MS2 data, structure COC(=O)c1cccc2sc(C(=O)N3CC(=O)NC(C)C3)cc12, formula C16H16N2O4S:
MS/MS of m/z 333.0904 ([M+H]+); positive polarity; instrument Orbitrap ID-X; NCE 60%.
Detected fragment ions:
57.0572(0.111) "C3H7N+",58.0651(0.061) "C3H8N+",70.0650(0.047) "C4H8N+",91.0541(0.126),113.0708(0.053) "C5H9N2O+",130.0651(0.080),135.0263(0.039) "C8H7S+",135.9977(0.065),147.0262(0.050) "C9H7S+",147.9976(0.064) "C8H4OS+",151.0211(0.053) "C8H7OS+",159.9976(0.328) "C9H4OS+",161.0053(0.082) "C9H5OS+",173.0293(0.069) "C10H7NS+",174.0372(0.065) "C10H8NS+",175.9927(0.127) "C9H4O2S+",189.0003(0.051) "C10H5O2S+",191.0161(0.070) "C10H7O2S+",194.0031(0.267),219.0110(1.000) "C11H7O3S+"
